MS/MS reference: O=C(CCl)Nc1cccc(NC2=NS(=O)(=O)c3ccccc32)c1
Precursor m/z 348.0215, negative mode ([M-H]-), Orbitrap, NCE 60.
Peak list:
(41.9983, 100) (61.9704, 59) (102.0348, 53) (142.0410, 62) (144.0565, 26) (145.0406, 18) (172.0515, 71) (181.0076, 30) (218.0716, 41) (276.0224, 21) (282.0332, 65) (284.0489, 40)
